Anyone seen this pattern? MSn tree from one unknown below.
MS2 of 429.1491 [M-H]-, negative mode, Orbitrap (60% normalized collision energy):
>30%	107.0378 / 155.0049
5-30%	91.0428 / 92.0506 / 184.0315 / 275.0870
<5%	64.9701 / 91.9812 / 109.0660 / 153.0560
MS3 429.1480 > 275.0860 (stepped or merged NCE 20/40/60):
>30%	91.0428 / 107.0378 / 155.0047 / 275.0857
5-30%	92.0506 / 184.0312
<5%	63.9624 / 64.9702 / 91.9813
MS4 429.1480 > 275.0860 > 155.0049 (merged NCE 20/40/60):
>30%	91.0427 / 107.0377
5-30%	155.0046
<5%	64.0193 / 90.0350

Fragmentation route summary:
C22H25N2O5S- -(C8H10O3)-> C14H15N2O2S- -(C8H10N)-> C6H5NO2S-
formula	C22H26N2O5S
smiles	CN(Cc1ccccc1)S(=O)(=O)c1ccc(NC(=O)C2CCCCC2C(=O)O)cc1
